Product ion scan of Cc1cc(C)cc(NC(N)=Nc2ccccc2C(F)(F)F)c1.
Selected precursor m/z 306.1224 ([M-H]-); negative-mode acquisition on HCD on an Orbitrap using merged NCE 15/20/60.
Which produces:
s, over 30% at m/z 145.077 [C9H9N2-], 185.033 [C8H4F3N2-].
m, 5 to 30% at m/z 160.037, 306.121 [C16H15F3N3-].
w, up to 5% at m/z 120.025, 120.081 [C8H10N-], 125.014, 165.027 [C8H3F2N2-].
